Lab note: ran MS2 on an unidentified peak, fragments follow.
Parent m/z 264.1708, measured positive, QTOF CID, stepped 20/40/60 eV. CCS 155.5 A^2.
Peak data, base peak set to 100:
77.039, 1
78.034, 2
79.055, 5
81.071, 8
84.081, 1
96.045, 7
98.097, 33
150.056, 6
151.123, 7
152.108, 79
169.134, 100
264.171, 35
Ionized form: [M+H]+
Formula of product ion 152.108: C9H14NO+
Composition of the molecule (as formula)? C14H21N3O2
Propose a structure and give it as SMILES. NCC1CCCCN1C(=O)CCn1ccccc1=O
Proposed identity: 1-{3-[2-(aminomethyl)piperidin-1-yl]-3-oxopropyl}-1,2-dihydropyridin-2-one
